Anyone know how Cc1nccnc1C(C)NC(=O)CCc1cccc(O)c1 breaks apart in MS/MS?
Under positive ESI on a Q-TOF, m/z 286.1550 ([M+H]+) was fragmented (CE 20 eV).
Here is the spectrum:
121.0764 999
138.1028 717
286.1554 325
121.0651 131
149.0599 122
268.1446 53
107.0494 21
CCS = 162.3
